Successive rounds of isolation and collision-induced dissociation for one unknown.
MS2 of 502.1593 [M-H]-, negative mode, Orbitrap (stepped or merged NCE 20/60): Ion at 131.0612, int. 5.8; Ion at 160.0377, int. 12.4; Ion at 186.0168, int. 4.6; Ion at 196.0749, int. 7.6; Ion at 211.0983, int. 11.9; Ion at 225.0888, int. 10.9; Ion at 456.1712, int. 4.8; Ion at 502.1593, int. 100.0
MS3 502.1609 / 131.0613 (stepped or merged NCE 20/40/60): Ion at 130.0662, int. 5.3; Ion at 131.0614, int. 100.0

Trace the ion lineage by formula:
C26H19F3N7O-, minus C18H12F3N5O gives C8H7N2-
- What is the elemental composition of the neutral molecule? C26H20F3N7O
- Class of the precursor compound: Benzenoids > Benzene and substituted derivatives > Anilides
- Structure, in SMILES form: Cc1ccc(C(=O)Nc2cccc(C(F)(F)F)c2)cc1Nc1nc(-c2cccnc2)nc2nn(C)cc12
- Name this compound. NVP-BHG712 isomer
